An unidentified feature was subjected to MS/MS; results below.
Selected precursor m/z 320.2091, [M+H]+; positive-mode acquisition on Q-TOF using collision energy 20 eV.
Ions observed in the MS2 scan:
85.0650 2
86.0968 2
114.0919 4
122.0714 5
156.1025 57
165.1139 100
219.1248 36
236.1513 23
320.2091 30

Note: [M+H]+ assumed; M = 320.2091 - 1.0073 = 319.2018 Da.
Taking C16H25N5O2 from the 12 candidates at 10 ppm (+3.1 ppm error, RDBE 7).
Annotated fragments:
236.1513 C11H18N5O+, loss of C5H8O
219.1248 C11H15N4O+, loss of C5H11NO
165.1139 C8H13N4+, loss of C8H13NO2
156.1025 C8H14NO2+, loss of C8H12N4
122.0714 C6H8N3+, loss of C10H18N2O2
114.0919 C6H12NO+, loss of C10H14N4O
Fragmentation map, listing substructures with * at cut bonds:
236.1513 *NCCC(=O)N1CCN(c2ncccn2)CC1
219.1248 *CCC(=O)N1CCN(c2ncccn2)CC1
165.1139 *N1CCN(c2ncccn2)CC1
156.1025 *C(=O)CCNC(=O)C(C)CC
The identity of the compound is CCC(C)C(=O)NCCC(=O)N1CCN(c2ncccn2)CC1, formula C16H25N5O2.
